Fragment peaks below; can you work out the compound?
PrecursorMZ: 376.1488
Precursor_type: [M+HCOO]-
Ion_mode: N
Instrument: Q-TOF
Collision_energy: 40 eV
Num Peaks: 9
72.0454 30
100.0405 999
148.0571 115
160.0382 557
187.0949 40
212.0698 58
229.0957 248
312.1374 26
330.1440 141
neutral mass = 331.1508
precursor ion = C16H21F3N3O4-
fragments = 330.1440 C15H19F3N3O2-, 229.0957 C11H12F3N2-, 212.0698 C11H9F3N-, 160.0382 C7H5F3N-, 148.0571 C9H7FN-, 100.0405 C4H6NO2-, 72.0454 C3H6NO-
neutral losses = CH2O2 (formic acid from the adduct) to 330.1440
formula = C15H20F3N3O2
rdbe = 6
groups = alcohol; aniline nitrogen; urea; benzene ring; pyrrolidine; trifluoromethyl
name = 3-[(2R)-2-hydroxypropyl]-1-{1-[2-(trifluoromethyl)phenyl]pyrrolidin-3-yl}urea
smiles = CC(O)CNC(=O)NC1CCN(c2ccccc2C(F)(F)F)C1
